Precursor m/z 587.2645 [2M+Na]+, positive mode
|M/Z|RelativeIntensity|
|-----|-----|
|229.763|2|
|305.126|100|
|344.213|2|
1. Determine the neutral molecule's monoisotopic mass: 282.1380
2. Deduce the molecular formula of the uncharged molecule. C14H19FN2O3
3. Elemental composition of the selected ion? C28H38F2N4NaO6+
4. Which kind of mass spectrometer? Bruker timsTOF Pro 2
5. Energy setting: 60 eV
6. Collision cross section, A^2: 213.5
